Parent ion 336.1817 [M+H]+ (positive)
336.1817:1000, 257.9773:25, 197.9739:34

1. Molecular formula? C19H21N5O
2. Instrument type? Orbitrap ID-X
3. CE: NCE 20
